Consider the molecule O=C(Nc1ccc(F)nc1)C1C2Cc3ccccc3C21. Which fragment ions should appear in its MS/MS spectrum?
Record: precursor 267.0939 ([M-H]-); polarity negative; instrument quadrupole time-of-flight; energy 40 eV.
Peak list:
m/z 84.025 (71)
m/z 91.029 (22) C5H3N2-
m/z 111.036 (1000) C5H4FN2-
m/z 127.055 (131) C10H7-
m/z 128.062 (66) C10H8-
m/z 129.071 (475) C10H9-
m/z 137.016 (71) C6H2FN2O-
m/z 155.050 (41) C11H7O-
